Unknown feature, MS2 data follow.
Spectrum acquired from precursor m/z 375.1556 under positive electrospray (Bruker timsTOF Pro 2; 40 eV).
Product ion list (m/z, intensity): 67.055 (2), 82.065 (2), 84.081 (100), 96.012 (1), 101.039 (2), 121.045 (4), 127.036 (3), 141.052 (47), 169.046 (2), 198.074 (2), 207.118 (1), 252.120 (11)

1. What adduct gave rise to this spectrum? [M+H]+
2. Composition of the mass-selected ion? C17H25F2N2O3S+
3. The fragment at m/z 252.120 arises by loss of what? C3H9NO2S
4. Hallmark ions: 84.081 = tetrahydropyridinium (piperidine type)
5. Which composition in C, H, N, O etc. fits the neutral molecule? C17H24F2N2O3S
6. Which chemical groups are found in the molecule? amide; sulfonamide; benzene ring; piperidine; aryl fluoride
7. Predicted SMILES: CCN(C1CCN(C(=O)CCc2c(F)cccc2F)CC1)S(C)(=O)=O
